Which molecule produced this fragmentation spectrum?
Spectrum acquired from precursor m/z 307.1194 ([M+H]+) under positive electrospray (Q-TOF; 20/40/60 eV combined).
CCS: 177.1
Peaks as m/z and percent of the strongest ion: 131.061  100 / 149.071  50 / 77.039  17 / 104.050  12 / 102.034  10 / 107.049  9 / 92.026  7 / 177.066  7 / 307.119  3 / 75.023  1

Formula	C17H14N4O2
Name	4-({[3-(3-methoxyphenyl)-1,2,4-oxadiazol-5-yl]methyl}amino)benzonitrile
Smiles	c1(C#N)ccc(NCc2nc(-c3cccc(OC)c3)no2)cc1
